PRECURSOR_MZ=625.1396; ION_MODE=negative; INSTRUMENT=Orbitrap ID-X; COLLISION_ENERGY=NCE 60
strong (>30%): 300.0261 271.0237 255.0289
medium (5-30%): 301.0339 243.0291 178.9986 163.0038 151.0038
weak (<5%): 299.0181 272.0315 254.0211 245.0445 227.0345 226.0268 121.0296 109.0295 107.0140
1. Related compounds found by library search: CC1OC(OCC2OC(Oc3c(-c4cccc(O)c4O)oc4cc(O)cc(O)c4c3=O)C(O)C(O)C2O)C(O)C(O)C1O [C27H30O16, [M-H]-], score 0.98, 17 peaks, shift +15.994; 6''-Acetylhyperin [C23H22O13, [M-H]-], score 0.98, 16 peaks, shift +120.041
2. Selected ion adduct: [M-H]-
3. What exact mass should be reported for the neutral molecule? 626.1483
4. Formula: C27H30O17
5. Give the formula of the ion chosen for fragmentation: C27H29O17-
6. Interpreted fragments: 301.0339 C15H9O7-, 300.0261 C15H8O7-, 271.0237 C14H7O6-, 255.0289 C14H7O5-, 254.0211 C14H6O5-, 163.0038 C8H3O4-, 151.0038 C7H3O4-, 107.0140 C6H3O2-
7. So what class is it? Flavonoids / Flavonoid glycosides
8. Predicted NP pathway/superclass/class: Shikimates and Phenylpropanoids / Flavonoids / Flavonols
9. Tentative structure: C1(CO)OC(Oc2c(-c3ccc(O)c(O)c3)oc3cc(O)cc(O)c3c2=O)C(O)C(O)C1OC1OC(CO)C(O)C(O)C1O
